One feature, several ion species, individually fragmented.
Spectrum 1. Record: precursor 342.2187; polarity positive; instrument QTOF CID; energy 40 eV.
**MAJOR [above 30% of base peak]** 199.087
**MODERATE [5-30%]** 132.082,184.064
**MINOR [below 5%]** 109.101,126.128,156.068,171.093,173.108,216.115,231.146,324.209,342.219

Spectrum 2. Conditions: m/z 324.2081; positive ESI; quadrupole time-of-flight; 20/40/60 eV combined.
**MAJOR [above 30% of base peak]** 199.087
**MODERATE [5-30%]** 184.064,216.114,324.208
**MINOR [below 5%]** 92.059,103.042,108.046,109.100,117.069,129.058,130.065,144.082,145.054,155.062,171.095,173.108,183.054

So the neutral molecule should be 341.2114 from 342.2187 as [M+H]+, 341.2114 from 324.2081 as [M+H-H2O]+.
So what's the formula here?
C20H27N3O2
Assign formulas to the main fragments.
from the [M+H]+ precursor, 324.209 C20H26N3O+, 199.087 C12H11N2O+, 184.064 C11H8N2O+, 173.108 C11H13N2+, 132.082 C9H10N+
SMILES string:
CCc1c(C(=O)NCC2(O)CCCCCC2)cnn1-c1ccccc1
